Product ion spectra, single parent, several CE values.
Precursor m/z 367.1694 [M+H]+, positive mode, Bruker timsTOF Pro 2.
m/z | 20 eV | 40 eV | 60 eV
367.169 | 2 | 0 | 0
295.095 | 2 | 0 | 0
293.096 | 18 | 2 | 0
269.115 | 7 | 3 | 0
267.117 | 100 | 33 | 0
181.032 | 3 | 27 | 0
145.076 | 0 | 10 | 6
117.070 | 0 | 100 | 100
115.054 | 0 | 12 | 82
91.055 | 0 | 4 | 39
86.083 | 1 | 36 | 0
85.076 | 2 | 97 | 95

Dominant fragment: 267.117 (C13H19N2O2S+) at low energy, 117.070 (C9H9+) at high energy.
{"fragments": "293.096 C14H17N2O3S+, 267.117 C13H19N2O2S+, 181.032 C9H9O2S+, 117.070 C9H9+, 115.054 C9H7+, 91.055 C7H7+, 86.083 C4H10N2+, 85.076 C4H9N2+", "formula": "C18H26N2O4S", "smiles": "CC(C)COC(=O)N1CCN(S(=O)(=O)c2ccc3c(c2)CCC3)CC1", "name": "2-methylpropyl 4-(2,3-dihydro-1H-indene-5-sulfonyl)piperazine-1-carboxylate"}
